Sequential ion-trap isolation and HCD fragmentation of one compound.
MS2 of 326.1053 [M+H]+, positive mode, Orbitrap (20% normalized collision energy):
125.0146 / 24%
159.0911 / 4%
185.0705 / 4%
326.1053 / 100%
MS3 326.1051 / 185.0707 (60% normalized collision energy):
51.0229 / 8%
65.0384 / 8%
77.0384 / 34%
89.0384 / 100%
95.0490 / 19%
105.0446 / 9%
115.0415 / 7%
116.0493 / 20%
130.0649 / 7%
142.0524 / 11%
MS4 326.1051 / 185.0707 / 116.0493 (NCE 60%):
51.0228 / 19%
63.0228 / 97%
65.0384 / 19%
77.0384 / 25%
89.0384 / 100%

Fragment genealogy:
C18H17ClN3O+, minus C7H8ClN gives C11H9N2O+, minus C3H3NO gives C8H6N+
formula: C18H16ClN3O
smiles: Cc1cc(C(=O)NCc2ccc(Cl)cc2)n(-c2ccccc2)n1
name: N-[(4-CHLOROPHENYL)METHYL]-3-METHYL-1-PHENYL-1H-PYRAZOLE-5-CARBOXAMIDE
